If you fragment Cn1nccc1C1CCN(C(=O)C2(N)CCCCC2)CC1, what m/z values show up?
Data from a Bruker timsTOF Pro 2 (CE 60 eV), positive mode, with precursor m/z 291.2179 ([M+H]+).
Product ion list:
+++ (30-100%) | 98.0970
++ (5-30%) | 79.0553,81.0707
CCS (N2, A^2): 175.8
